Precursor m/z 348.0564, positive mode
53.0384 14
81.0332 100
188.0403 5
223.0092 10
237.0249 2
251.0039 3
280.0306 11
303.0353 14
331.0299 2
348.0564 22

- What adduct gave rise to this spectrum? [M+H]+
- Possible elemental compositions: C8H18ClN5O4S2 (+0.7 ppm), C16H14ClN3O2S (-1.2 ppm), C12H12F2N3O5P (+2.5 ppm), C19H7F2N3O2 (-4.3 ppm); 53 CHNOPSFCl formulas within 5 ppm
- Which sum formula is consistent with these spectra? C16H14ClN3O2S
- Note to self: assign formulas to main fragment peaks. 280.0306 C12H11ClN3OS+, 81.0332 C5H5O+, 53.0384 C4H5+
- Structure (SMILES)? O=C(Cc1csc(Nc2cccc(Cl)c2)n1)NCc1ccco1
- Which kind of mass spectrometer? Orbitrap ID-X
- Collision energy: NCE 20/30/60 merged
